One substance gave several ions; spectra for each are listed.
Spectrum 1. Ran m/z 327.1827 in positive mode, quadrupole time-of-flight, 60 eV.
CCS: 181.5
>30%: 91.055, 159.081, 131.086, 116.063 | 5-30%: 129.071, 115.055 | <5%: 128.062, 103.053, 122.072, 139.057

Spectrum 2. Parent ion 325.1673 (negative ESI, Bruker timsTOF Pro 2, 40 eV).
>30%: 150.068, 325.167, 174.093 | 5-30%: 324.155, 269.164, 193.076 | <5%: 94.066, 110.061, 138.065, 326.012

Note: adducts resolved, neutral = 326.1754 from 327.1827 as [M+H]+; 326.1746 from 325.1673 as [M-H]-.
formula	C18H22N4O2
fragments	from the [M+H]+ precursor, 159.081 C11H11O+; 131.086 C10H11+; 129.071 C10H9+; 116.063 C9H8+; 91.055 C7H7+
smiles	c1cc2c(cc1C(=O)N1CCCCC1c1nc(=O)[nH][nH]1)CCCC2
name	5-[1-(5,6,7,8-tetrahydronaphthalene-2-carbonyl)piperidin-2-yl]-2,3-dihydro-1H-1,2,4-triazol-3-one
